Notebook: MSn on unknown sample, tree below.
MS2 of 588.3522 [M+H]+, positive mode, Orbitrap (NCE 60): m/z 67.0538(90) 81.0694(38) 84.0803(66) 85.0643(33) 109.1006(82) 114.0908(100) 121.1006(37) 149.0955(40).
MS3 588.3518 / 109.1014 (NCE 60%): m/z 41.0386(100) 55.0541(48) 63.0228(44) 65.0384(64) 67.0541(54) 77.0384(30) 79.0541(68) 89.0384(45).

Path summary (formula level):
C33H50NO8+, minus C25H37NO8 gives C8H13+
FORMULA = C33H49NO8
CLASS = Steroids and steroid derivatives
SMILES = CC1=C2C(=O)C3C(CC=C4CC(OC5OC(CO)C(O)C(O)C5O)CCC43C)C2CCC12OC1CC(C)CNC1C2C
NAME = Pseudojervine
MAIN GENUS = Veratrum
